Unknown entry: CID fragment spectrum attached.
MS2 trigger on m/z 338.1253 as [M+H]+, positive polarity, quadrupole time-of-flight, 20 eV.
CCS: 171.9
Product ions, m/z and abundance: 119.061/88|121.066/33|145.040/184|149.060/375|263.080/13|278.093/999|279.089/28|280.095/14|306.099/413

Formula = C17H15N5O3
Smiles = COC(=O)c1ccc(CNC(=O)c2cccc(-n3cnnn3)c2)cc1
Name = methyl 4-({[3-(1H-1,2,3,4-tetrazol-1-yl)phenyl]formamido}methyl)benzoate
